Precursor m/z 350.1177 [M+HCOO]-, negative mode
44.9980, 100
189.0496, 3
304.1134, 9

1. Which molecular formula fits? C15H19N3O2S
2. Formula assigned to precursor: C16H20N3O4S-
3. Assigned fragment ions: 304.1134 C15H18N3O2S-
4. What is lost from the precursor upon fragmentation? CH2O2 (formic acid from the adduct) to 304.1134
5. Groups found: amide; methoxy; benzene ring; thiazole
6. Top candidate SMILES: COCCCNC(=O)C1CN(c2nc3ccccc3s2)C1
7. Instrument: Orbitrap ID-X
8. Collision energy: NCE 20%
